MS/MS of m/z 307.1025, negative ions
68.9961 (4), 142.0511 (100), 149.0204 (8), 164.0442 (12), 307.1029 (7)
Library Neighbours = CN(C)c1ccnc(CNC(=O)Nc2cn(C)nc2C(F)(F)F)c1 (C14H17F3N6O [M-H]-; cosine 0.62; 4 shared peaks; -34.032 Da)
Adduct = [M-H]-
Formula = C11H15F3N4O3
Smiles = Cn1cc(NC(=O)NC2(CO)CCOC2)c(C(F)(F)F)n1
Name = 1-[3-(hydroxymethyl)oxolan-3-yl]-3-[1-methyl-3-(trifluoromethyl)-1H-pyrazol-4-yl]urea
Instrument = Bruker timsTOF Pro 2
Collision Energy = 20/40/60 eV combined
Ccs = 168.2
